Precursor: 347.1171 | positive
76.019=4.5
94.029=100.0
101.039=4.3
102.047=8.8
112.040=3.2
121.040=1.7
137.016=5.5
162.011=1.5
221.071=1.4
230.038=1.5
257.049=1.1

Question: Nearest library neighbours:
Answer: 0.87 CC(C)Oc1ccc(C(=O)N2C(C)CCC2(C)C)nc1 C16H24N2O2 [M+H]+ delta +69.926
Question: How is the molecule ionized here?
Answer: [M+H]+
Question: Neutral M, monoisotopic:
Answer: 346.1084
Question: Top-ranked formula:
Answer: C18H19ClN2O3
Question: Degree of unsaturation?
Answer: 10
Question: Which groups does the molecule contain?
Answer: amide; benzene ring; pyridine; morpholine; aryl chloride
Question: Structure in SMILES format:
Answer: CC1(C)COC(c2cccc(Cl)c2)CN1C(=O)c1cc(O)ccn1
Question: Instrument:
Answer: Bruker timsTOF Pro 2
Question: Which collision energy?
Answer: 60 eV
Question: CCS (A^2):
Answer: 174.4
